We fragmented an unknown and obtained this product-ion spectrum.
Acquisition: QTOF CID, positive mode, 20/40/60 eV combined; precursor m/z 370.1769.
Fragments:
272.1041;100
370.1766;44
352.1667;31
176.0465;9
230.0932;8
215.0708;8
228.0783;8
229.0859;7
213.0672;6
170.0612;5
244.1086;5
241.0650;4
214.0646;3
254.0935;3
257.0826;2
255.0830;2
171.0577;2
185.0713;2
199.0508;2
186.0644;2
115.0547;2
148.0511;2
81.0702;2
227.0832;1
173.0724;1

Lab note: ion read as [M+H]+, so M = 370.1769 - 1.0073 = 369.1696 Da.
66 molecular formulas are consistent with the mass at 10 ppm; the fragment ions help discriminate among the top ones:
C16H30F2NO2PS -1.8 ppm, 92%
C20H23N3O4 +2.1 ppm, 97%
C18H20FN7O -4.6 ppm, 97%
C14H24N7O3P +4.9 ppm, 90%
Tie-break: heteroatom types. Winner C20H23N3O4 (+2.1 ppm, RDBE 11); runner-up C18H20FN7O needs more element kinds.
Sub-formulas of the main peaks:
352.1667 C20H22N3O3+, loss of water (H2O)
272.1041 C14H14N3O3+, loss of C6H10O
244.1086 C13H14N3O2+, loss of C7H10O2
230.0932 C12H12N3O2+, loss of C8H12O2
228.0783 C12H10N3O2+, loss of C8H14O2
213.0672 C12H9N2O2+, loss of C8H15NO2
176.0465 C8H6N3O2+, loss of C12H18O2
Rough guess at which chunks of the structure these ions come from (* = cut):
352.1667 *C1CCCCC1NC(=O)c1cc(-c2cc(C)oc2C)nc2onc(C)c12
176.0465 *NC(=O)c1cc(*)nc2onc(C)c12
The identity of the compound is C1(O)CCCCC1NC(=O)c1cc(-c2cc(C)oc2C)nc2onc(C)c12, formula C20H23N3O4.
